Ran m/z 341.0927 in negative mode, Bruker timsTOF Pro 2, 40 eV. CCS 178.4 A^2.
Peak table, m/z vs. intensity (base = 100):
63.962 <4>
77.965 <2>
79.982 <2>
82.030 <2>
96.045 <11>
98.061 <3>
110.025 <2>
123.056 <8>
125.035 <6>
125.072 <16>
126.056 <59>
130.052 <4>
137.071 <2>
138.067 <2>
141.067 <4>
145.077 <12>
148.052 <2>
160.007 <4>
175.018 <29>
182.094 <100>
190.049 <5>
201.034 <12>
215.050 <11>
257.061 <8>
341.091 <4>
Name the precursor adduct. [M-H]-. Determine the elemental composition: C13H18N4O5S. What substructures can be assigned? sulfonamide. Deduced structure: Cc1noc(C2CCC(CNS(=O)(=O)c3c(C)noc3C)O2)n1. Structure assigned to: 3,5-dimethyl-N-{[(2R,5S)-5-(3-methyl-1,2,4-oxadiazol-5-yl)oxolan-2-yl]methyl}-1,2-oxazole-4-sulfonamide.
